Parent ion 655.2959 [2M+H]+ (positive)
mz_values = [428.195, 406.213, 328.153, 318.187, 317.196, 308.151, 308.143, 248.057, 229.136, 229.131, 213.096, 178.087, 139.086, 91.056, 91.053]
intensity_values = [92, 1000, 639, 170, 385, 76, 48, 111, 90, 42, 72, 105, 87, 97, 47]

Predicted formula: C17H20F3NO2. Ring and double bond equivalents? 7. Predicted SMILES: O=C(NCC1(c2cccc(C(F)(F)F)c2)CCOCC1)C1CC1. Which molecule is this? N-({4-[3-(trifluoromethyl)phenyl]oxan-4-yl}methyl)cyclopropanecarboxamide. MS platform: Bruker timsTOF Pro 2. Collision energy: 20/40/60 eV combined. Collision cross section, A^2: 248.4.
